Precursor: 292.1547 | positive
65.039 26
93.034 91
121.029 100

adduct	[M+H]+
candidate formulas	C16H21NO4 (+1.3 ppm), C9H18F5N5 (-2.8 ppm), C6H20ClF2N9 (-8.3 ppm), C16H22ClN3 (-9.6 ppm); 17 CHNOPSFCl formulas within 10 ppm
formula	C16H21NO4
groups	ester; amide; phenol; benzene ring
smiles	CC1CCCCC1NC(=O)COC(=O)c1ccc(O)cc1
name	[(2-methylcyclohexyl)carbamoyl]methyl 4-hydroxybenzoate
instrument	Bruker timsTOF Pro 2
collision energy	60 eV
ccs	173.5
